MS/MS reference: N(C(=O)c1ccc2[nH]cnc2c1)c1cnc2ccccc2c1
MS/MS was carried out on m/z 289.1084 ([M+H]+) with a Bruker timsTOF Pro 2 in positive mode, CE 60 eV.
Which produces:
90.0343   36
91.0548   11
101.0390   3
116.0500   8
117.0457   100 <C7H5N2+>
128.0503   10 <C9H6N+>
145.0403   23 <C8H5N2O+>
145.0516   4
145.0766   20 <C9H9N2+>
146.0606   4
171.0558   11 <C10H7N2O+>
